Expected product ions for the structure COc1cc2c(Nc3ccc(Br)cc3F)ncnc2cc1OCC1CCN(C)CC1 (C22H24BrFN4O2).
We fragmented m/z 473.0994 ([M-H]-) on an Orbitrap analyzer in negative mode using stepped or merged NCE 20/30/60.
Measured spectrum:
{78.9184, 54} <Br-> | {209.0582, 2} <C12H7N3O-> | {233.0585, 9} | {237.0534, 2} | {261.0533, 6} | {269.9660, 41} | {270.9497, 5} | {282.9738, 3} | {297.9608, 50} | {310.9681, 3} <C14H6BrN3O-> | {311.9766, 29} <C14H7BrN3O-> | {325.9557, 36} <C14H5BrN3O2-> | {326.9636, 5} <C14H6BrN3O2-> | {339.9714, 24} <C15H7BrN3O2-> | {340.9794, 100} <C15H8BrN3O2-> | {341.9877, 3} <C15H9BrN3O2-> | {453.0919, 57} <C22H22BrN4O2-> | {473.0983, 32} <C22H23BrFN4O2->
